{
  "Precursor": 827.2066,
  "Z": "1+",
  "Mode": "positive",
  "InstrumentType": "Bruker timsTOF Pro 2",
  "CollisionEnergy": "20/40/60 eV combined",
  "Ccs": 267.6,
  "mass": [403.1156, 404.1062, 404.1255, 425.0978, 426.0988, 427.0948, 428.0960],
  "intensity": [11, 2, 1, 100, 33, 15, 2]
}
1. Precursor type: [2M+Na]+
2. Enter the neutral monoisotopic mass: 402.1072
3. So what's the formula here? C20H22N2O3S2
